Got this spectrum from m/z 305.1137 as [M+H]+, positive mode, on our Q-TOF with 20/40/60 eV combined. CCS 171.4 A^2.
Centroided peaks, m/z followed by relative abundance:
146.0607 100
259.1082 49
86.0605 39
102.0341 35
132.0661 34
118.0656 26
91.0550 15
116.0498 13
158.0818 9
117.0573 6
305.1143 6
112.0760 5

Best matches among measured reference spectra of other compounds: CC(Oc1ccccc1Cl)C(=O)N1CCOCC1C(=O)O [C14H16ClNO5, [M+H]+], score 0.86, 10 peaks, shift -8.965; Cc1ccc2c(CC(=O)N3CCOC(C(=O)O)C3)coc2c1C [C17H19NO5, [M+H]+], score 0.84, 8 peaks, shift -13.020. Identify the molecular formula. C15H16N2O5. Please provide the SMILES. CC(Oc1cccc(C#N)c1)C(=O)N1CCOCC1C(=O)O.
